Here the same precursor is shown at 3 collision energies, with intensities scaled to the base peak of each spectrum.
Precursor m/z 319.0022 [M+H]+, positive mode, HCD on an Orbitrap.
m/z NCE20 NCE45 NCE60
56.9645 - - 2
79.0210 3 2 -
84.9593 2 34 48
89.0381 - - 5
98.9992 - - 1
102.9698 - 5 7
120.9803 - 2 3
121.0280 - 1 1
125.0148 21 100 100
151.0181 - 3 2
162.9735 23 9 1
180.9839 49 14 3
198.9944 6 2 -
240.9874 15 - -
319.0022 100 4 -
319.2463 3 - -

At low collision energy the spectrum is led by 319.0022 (C11H7ClF3N4S+); at high energy, 125.0148 (C7H6Cl+) takes over.
Formula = C11H6ClF3N4S
Smiles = Clc1ccccc1Cc1nn2c(C(F)(F)F)nnc2s1
